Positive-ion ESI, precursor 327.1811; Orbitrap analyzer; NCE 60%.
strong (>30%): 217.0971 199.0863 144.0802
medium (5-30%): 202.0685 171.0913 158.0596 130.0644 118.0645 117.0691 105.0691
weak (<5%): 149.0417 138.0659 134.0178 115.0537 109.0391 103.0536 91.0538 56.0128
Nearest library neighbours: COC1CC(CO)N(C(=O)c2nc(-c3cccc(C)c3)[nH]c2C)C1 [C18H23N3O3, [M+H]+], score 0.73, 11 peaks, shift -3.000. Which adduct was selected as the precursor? [M+H]+. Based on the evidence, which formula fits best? C18H22N4O2. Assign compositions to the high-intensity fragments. 199.0863 C12H11N2O+; 171.0913 C11H11N2+; 109.0391 C5H5N2O+. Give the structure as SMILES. c1(C)[nH]c(-c2cccc(C)c2)nc1C(=O)N1CC(=O)N(C)C(C)C1. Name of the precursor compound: 1,6-dimethyl-4-[5-methyl-2-(3-methylphenyl)-1H-imidazole-4-carbonyl]piperazin-2-one.
